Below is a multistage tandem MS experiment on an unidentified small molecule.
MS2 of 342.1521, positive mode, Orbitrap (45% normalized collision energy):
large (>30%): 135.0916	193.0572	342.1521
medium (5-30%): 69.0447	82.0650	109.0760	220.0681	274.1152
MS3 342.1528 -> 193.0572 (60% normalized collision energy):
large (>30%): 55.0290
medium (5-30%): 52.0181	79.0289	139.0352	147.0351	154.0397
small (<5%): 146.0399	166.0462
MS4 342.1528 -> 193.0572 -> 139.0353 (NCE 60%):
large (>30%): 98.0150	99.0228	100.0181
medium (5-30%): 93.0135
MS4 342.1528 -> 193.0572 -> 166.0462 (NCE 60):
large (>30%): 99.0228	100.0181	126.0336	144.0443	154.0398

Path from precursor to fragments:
C18H18F2N5+ -(C8H11N3)-> C10H7F2N2+ -(C2H2N2)-> C8H5F2+
C18H18F2N5+ -(C8H11N3)-> C10H7F2N2+ -(CHN)-> C9H6F2N+
Q: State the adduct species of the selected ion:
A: [M+H]+
Q: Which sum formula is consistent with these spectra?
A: C18H17F2N5
Q: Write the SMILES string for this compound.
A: Fc1cccc(F)c1-c1ccc(N2CCC(c3ncc[nH]3)CC2)nn1
